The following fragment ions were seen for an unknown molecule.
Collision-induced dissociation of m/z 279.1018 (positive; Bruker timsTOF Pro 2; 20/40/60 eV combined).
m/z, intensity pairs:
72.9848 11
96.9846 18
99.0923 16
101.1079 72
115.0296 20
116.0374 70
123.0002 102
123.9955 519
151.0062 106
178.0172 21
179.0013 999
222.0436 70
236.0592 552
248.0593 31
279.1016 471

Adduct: [M+H]+
Neutral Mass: 278.0934
Precursor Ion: C13H16ClN4O+
Fragments: 248.0593 C12H11ClN3O+; 236.0592 C11H11ClN3O+; 222.0436 C10H9ClN3O+; 179.0013 C8H4ClN2O+; 151.0062 C7H4ClN2+; 116.0374 C7H4N2+; 101.1079 C5H13N2+
Neutral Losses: CH5N (methylamine) to 248.0593
Formula: C13H15ClN4O
Rdbe: 8
Groups: amide, tertiary amine, benzene ring, piperazine, pyrazole, aryl chloride
Smiles: CN1CCN(C(=O)c2n[nH]c3ccc(Cl)cc23)CC1
